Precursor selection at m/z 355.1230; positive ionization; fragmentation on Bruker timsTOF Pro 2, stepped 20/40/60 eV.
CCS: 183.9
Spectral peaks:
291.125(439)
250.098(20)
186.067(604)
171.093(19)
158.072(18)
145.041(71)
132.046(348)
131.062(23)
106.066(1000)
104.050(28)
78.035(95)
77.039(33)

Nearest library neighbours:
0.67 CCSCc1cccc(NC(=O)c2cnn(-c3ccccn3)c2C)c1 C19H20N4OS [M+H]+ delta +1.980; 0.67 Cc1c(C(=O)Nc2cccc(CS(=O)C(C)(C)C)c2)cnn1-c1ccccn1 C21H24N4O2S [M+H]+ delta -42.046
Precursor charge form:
[M+H]+
Neutral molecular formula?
C18H18N4O2S
Is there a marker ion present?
77.039 = phenyl
SMILES:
Cc1c(C(=O)Nc2ccccc2CS(C)=O)cnn1-c1ccccn1
Identify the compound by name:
N-[2-(methanesulfinylmethyl)phenyl]-5-methyl-1-(pyridin-2-yl)-1H-pyrazole-4-carboxamide
